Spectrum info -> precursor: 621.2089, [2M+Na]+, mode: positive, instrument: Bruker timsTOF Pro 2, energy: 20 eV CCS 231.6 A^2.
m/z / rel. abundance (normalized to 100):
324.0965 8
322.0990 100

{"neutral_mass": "299.1092", "formula": "C16H17N3OS", "precursor_ion": "C32H34N6NaO2S2+", "fragments": "322.0990 C16H17N3NaOS+"}
